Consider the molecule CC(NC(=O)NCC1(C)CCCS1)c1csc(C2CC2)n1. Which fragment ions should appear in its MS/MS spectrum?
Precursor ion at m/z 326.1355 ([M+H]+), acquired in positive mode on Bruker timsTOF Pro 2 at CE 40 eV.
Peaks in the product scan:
85.0117=60
115.0584=112
124.0224=24
152.0536=1000
CCS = 178.8
